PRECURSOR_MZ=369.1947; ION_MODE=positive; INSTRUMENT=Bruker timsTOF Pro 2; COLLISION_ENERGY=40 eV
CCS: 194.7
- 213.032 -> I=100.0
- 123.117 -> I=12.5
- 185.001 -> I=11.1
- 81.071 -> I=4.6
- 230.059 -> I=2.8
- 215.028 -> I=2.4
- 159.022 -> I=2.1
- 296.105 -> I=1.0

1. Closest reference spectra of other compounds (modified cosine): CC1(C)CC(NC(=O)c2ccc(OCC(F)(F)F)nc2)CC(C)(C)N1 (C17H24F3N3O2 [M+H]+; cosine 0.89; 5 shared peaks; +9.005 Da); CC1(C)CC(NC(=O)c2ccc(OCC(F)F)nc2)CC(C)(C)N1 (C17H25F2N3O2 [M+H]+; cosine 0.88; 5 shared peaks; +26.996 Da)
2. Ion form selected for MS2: [M+H]+
3. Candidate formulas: C12H29ClN8OS (+0.2 ppm), C19H29ClN2O3 (+2.0 ppm), C12H28N6O5S (+8.8 ppm), C24H29ClO (-8.9 ppm), C16H31Cl2FN4 (-9.7 ppm); 59 CHNOPSFCl formulas within 10 ppm
4. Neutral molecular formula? C19H29ClN2O3
5. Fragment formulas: 213.032 C10H10ClO3+, 185.001 C8H6ClO3+, 123.117 C9H15+, 81.071 C6H9+
6. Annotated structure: CCOc1c(Cl)cc(C(=O)NC2CC(C)(C)NC(C)(C)C2)cc1OC
